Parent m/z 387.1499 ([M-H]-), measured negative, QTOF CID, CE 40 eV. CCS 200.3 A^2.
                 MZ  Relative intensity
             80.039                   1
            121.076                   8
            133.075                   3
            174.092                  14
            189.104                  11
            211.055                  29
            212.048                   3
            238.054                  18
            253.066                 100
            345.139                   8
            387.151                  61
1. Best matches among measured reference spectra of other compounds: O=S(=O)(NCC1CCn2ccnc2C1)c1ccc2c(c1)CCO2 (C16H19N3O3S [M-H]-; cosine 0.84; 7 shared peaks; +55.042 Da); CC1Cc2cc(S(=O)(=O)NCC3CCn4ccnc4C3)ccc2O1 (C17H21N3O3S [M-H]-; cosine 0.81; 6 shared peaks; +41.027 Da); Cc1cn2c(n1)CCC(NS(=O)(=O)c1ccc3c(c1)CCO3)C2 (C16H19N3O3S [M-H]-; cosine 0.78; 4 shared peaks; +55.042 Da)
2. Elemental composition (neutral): C19H24N4O3S
3. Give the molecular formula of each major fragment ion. 345.139 C17H21N4O2S-, 238.054 C11H12NO3S-, 211.055 C9H11N2O2S-, 174.092 C11H12NO-, 121.076 C7H9N2-
4. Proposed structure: CC(=O)N1c2ccc(S(=O)(=O)NCC3CCn4ccnc4C3)cc2CC1C
